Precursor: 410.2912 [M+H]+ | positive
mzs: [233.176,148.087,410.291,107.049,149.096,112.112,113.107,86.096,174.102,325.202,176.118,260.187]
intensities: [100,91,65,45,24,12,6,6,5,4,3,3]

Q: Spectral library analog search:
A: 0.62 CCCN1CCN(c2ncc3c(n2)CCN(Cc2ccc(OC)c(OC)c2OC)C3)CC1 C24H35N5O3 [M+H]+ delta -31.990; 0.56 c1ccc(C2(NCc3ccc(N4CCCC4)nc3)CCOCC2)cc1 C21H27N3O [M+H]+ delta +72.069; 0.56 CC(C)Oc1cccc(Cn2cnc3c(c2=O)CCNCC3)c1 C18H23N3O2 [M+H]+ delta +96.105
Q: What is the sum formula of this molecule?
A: C24H35N5O
Q: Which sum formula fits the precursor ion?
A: C24H36N5O+
Q: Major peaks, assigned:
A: 233.176 C13H21N4+; 174.102 C10H12N3+; 149.096 C10H13O+; 148.087 C8H10N3+; 113.107 C6H13N2+; 112.112 C7H14N+; 107.049 C7H7O+; 86.096 C5H12N+
Q: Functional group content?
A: tertiary amine; benzene ring; piperazine; pyrimidine
Q: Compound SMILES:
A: CCCN1CCN(c2ncc3c(n2)CCN(Cc2ccc(OC(C)C)cc2)C3)CC1
Q: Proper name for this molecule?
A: 1-(6-{[4-(PROPAN-2-YLOXY)PHENYL]METHYL}-5H,6H,7H,8H-PYRIDO[4,3-D]PYRIMIDIN-2-YL)-4-PROPYLPIPERAZINE
Q: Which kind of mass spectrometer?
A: Orbitrap ID-X
Q: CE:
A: stepped or merged NCE 20/30/60
